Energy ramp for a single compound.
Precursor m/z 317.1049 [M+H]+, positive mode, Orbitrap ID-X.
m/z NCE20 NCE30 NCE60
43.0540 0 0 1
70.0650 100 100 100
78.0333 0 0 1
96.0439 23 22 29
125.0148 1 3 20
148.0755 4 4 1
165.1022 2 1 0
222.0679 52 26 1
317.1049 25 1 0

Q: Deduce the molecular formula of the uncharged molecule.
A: C17H17ClN2O2
Q: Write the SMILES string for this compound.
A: O=C(Cc1ccc(Cl)cc1)N1CCC(Oc2ccccn2)C1
